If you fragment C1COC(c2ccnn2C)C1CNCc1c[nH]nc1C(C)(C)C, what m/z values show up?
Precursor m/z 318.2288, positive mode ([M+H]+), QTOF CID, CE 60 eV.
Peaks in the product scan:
153.103 17 C8H13N2O+
137.108 22 C8H13N2+
137.072 3 C7H9N2O+
135.092 4 C8H11N2+
122.084 100 C7H10N2+
121.077 19 C7H9N2+
109.076 4 C6H9N2+
107.060 4 C6H7N2+
95.061 33 C5H7N2+
94.065 7 C6H8N+
83.060 15 C4H7N2+
81.045 5 C4H5N2+
80.050 3 C5H6N+
77.039 2
Collision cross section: 179.4
